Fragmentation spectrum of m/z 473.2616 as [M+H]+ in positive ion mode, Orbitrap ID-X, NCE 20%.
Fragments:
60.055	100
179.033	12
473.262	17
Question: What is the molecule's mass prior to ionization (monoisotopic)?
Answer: 472.2533
Question: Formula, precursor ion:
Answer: C21H37N4O8+
Question: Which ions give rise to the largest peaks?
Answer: 60.055 CH6N3+
Question: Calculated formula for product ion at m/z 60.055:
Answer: CH6N3+
Question: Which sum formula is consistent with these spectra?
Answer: C21H36N4O8
Question: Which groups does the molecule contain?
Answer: carboxylic acid; ester; amide; alcohol; methoxy; guanidine
Question: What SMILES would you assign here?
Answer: CCCCCCCC(=O)OCC(O)C(OC)C1OC(C(=O)O)=CC(N=C(N)N)C1NC(C)=O
Question: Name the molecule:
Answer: Laninamivir octanoate
